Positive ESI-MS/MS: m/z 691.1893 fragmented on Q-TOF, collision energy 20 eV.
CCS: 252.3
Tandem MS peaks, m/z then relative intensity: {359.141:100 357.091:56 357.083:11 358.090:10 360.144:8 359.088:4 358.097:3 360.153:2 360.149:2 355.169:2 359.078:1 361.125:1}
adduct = [2M+Na]+
formula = C16H18N2O4S
